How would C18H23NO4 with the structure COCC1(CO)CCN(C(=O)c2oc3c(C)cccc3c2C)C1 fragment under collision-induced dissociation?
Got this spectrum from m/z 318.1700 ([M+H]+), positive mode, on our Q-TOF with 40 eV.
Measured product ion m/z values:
tall [>30%] at m/z 173.0602 [C11H9O2+].
medium [5-30%] at m/z 117.0705 [C9H9+],115.0547 [C9H7+].
short [<5%] at m/z 91.0546.
Collision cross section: 175.1
